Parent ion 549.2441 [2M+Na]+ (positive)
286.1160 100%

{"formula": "C13H17N3O3", "fragments": "286.1160 C13H17N3NaO3+", "instrument": "Bruker timsTOF Pro 2", "collision_energy": "20 eV", "ccs": "278.7"}
